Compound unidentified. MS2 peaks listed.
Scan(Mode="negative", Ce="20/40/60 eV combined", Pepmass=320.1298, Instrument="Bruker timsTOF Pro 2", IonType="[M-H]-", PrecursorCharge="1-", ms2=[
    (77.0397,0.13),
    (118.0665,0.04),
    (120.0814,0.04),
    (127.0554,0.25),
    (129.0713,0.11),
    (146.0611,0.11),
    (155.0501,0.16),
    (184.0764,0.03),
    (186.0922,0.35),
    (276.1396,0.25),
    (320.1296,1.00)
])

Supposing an [M-H]- ion, M works out to 320.1298 + 1.0073 = 321.1371 Da.
10 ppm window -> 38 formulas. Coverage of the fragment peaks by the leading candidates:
C13H19N7OS -0.3 ppm, 83%
C17H20FNO4 -1.7 ppm, 100%
C20H19NO3 +1.8 ppm, 100%
C14H20N5O2P +5.0 ppm, 100%
Equal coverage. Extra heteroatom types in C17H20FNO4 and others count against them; C20H19NO3 stands (+1.8 ppm, RDBE 12).
Assigned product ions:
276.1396 C19H18NO-, loss of carbon dioxide (CO2)
186.0922 C12H12NO-, loss of C8H6O2
155.0501 C11H7O-, loss of C9H11NO2
146.0611 C9H8NO-, loss of C11H10O2
129.0713 C10H9-, loss of C10H9NO3
127.0554 C10H7-, loss of C10H11NO3
120.0814 C8H10N-, loss of C12H8O3
118.0665 C8H8N-, loss of C12H10O3
77.0397 C6H5-, loss of C14H13NO3
The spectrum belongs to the C20H19NO3 compound CN(Cc1ccc(C(=O)O)cc1)C(=O)C1C2Cc3ccccc3C21.
